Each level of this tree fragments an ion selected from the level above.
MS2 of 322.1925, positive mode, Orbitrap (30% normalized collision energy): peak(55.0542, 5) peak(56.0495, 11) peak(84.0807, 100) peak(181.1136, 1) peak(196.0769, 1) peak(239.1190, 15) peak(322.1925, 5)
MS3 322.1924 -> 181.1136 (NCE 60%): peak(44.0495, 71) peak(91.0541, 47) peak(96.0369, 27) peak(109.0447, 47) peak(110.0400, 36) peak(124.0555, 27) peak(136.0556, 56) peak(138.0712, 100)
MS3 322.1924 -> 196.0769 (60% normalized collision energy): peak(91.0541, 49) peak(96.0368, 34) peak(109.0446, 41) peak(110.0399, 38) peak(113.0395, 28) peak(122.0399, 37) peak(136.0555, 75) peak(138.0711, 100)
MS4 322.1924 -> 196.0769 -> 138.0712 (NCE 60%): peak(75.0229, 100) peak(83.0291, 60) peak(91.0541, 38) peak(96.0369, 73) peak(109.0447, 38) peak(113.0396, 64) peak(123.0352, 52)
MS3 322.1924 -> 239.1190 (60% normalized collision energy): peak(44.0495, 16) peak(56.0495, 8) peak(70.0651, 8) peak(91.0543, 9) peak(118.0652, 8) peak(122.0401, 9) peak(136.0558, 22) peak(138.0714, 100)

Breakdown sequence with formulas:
C17H25FN3O2+ -(C7H11NO2)-> C10H14FN2+
C17H25FN3O2+ -(C5H9N)-> C12H16FN2O2+
Precursor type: [M+H]+. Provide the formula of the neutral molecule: C17H24FN3O2. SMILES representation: O=C(COC1CCNCC1)N1CCN(c2ccc(F)cc2)CC1.
